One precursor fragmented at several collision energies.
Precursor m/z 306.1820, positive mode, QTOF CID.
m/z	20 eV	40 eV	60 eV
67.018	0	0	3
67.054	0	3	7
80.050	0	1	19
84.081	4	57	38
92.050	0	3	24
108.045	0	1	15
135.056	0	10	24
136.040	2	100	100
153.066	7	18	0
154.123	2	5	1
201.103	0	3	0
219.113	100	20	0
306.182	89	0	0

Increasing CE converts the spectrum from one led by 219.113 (C12H15N2O2+) to one led by 136.040 (C7H6NO2+).
Question: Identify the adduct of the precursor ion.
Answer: [M+H]+
Question: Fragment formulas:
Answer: 219.113 C12H15N2O2+; 153.066 C7H9N2O2+; 136.040 C7H6NO2+; 135.056 C7H7N2O+; 108.045 C6H6NO+; 92.050 C6H6N+; 84.081 C5H10N+; 80.050 C5H6N+
Question: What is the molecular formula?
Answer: C16H23N3O3
Question: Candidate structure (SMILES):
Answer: Cc1cc(=O)c(C(=O)NC2CCCC2N2CCC(O)C2)c[nH]1
Question: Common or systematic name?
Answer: N-[(1R,2S)-2-(3-hydroxypyrrolidin-1-yl)cyclopentyl]-6-methyl-4-oxo-1,4-dihydropyridine-3-carboxamide
